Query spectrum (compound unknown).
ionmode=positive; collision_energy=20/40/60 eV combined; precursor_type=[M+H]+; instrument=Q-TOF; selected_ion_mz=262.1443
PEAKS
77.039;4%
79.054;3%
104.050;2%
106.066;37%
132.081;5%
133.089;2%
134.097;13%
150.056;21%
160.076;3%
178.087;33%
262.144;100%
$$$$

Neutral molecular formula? C15H19NO3. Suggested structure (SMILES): c1ccc(C(=O)O)c2c1N(C(=O)C(C)CC)CCC2.
